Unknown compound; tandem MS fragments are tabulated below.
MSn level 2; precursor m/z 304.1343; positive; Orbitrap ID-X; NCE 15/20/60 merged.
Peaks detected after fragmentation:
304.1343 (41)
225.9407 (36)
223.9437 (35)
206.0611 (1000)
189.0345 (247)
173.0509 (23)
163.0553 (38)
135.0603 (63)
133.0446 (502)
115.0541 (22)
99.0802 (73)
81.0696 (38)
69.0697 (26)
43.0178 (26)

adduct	[M+H]+
neutral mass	303.1271
precursor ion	C17H19FNO3+
formula	C17H18FNO3
groups	amide, benzene ring, furan, aryl fluoride
smiles	CC1(NC(=O)c2ccc(-c3ccc(F)cc3)o2)CCOCC1
